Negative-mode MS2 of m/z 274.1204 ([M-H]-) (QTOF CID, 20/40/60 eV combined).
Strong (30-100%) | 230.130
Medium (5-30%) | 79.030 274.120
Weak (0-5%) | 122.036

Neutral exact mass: 275.1270. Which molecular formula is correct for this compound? C14H17N3O3. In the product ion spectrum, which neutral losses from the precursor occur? CO2 (carbon dioxide) to 230.130. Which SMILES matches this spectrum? C=CCC1(NC(=O)c2cnc(C(=O)O)cn2)CCCC1.
